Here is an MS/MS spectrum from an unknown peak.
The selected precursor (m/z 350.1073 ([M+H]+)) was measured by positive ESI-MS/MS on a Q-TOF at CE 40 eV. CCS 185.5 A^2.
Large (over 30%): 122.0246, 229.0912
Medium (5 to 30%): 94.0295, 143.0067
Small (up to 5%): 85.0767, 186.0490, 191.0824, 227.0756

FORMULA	C17H17ClFN3O2
SMILES	O=C(c1ccc(=O)[nH]c1)N1CCN(Cc2cc(Cl)ccc2F)CC1
